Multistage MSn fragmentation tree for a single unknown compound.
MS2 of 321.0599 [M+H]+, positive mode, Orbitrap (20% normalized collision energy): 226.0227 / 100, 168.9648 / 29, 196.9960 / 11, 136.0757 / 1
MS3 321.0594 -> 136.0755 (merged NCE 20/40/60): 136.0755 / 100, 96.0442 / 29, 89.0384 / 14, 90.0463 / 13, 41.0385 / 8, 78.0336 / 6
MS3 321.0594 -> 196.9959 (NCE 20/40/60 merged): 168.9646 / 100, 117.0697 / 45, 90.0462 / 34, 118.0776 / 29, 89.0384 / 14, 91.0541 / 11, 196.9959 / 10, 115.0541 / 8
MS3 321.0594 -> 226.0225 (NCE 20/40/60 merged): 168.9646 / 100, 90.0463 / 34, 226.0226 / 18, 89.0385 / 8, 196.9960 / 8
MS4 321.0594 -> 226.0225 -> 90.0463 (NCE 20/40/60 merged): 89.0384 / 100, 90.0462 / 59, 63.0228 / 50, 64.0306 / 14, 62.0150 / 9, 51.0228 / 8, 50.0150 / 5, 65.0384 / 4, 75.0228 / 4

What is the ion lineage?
C15H18BrN2O+ -(C7H8BrN)-> C8H10NO+
C15H18BrN2O+ -(C6H8N2O)-> C9H10Br+
C15H18BrN2O+ -(C5H5NO)-> C10H13BrN+ -(C3H7BrN)-> C7H6+
formula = C15H17BrN2O
name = N-(4-bromobenzyl)-2-(pyridin-2-yloxy)propan-1-amine
smiles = CC(CNCc1ccc(Br)cc1)Oc1ccccn1
